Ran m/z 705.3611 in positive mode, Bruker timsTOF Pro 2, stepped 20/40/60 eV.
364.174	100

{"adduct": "[2M+Na]+", "formula": "C18H23N5O2"}
